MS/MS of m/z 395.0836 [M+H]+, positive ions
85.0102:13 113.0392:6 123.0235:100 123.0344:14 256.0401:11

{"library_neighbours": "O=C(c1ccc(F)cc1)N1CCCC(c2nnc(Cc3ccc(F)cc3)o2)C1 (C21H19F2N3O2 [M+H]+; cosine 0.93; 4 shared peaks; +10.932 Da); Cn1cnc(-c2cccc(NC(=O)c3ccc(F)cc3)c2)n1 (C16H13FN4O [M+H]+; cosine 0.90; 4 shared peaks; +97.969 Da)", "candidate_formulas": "C19H14F4N2OS (+0.1 ppm), C10H21Cl2FN6O3S (+1.6 ppm), C23H16ClFO3 (-2.2 ppm), C10H23ClN4O6S2 (+4.0 ppm); 109 CHNOPSFCl formulas within 5 ppm", "formula": "C19H14F4N2OS", "fragments": "256.0401 C12H9F3NS+; 123.0235 C7H4FO+", "smiles": "O=C(NCCc1csc(-c2ccc(C(F)(F)F)cc2)n1)c1ccc(F)cc1", "instrument": "Orbitrap ID-X", "collision_energy": "NCE 60%"}
